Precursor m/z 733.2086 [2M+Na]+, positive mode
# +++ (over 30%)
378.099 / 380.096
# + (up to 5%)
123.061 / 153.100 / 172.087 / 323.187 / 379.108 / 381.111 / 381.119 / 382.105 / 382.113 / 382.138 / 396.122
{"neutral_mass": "355.1088", "formula": "C19H18ClN3O2", "rdbe": "12", "groups": "amide, methoxy, benzene ring, pyrazole, aryl chloride", "smiles": "Clc1ccc(CC(=O)Nc2cc(-c3cccc(OC)c3)nn2C)cc1", "name": "2-(4-chlorophenyl)-N-[3-(3-methoxyphenyl)-1-methyl-1H-pyrazol-5-yl]acetamide", "instrument": "Bruker timsTOF Pro 2", "collision_energy": "stepped 20/40/60 eV"}
